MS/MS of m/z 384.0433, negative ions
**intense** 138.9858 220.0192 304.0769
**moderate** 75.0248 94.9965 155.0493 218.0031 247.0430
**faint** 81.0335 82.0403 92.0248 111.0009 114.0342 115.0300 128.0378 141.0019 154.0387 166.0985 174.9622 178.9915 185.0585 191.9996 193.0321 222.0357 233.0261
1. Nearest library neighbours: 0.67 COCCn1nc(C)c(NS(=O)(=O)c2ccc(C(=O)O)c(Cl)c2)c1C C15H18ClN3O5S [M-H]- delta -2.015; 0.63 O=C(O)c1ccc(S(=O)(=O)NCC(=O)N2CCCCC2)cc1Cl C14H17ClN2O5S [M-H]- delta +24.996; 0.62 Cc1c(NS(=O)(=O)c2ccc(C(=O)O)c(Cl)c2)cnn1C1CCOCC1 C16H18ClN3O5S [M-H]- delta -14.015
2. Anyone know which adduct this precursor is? [M-H]-
3. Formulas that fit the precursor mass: C15H16ClN3O5S (+1.7 ppm), C14H21Cl2NO5S (-3.0 ppm), C13H15ClF3N3O3S (+8.1 ppm), C17H18ClFNO2PS (+9.7 ppm), C11H11F4N5O4S (+9.8 ppm); 182 CHNOPSFCl formulas within 10 ppm
4. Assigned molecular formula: C15H16ClN3O5S
5. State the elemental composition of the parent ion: C15H15ClN3O5S-
6. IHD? 9
7. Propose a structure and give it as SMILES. O=C(O)c1ccc(S(=O)(=O)Nc2ccn(C3CCOCC3)n2)cc1Cl
8. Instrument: Bruker timsTOF Pro 2
9. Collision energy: 60 eV
10. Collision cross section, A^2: 176.9
